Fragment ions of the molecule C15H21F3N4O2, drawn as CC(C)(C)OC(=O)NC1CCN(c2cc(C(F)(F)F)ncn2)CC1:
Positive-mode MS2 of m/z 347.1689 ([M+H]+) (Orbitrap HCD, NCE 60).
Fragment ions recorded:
mz = [56.049,67.054,70.065,91.054,149.032,164.043,176.043,202.058,230.090,247.116,273.096,291.106]
I = [3,3,47,3,24,8,75,10,33,100,11,7]
label = ["C3H6N+","C5H7+","C4H8N+","","C5H4F3N2+","C5H5F3N3+","C6H5F3N3+","C8H7F3N3+","C10H11F3N3+","C10H14F3N4+","C11H12F3N4O+","C11H14F3N4O2+"]
